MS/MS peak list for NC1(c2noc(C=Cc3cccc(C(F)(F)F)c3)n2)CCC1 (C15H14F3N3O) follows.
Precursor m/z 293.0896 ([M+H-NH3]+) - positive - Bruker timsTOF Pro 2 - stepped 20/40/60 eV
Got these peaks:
Intense (over 30%): 151.0358; 171.0415; 293.0887. Moderate (5 to 30%): 199.0370.
